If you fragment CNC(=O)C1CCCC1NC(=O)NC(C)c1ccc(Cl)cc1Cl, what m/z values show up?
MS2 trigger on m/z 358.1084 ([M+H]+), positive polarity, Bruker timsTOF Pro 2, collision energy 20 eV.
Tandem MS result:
Dominant (> 30 %):
143.118	169.098
Intermediate (5–30 %):
172.992	327.067	126.091	190.018	112.076	155.081
CCS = 181.7
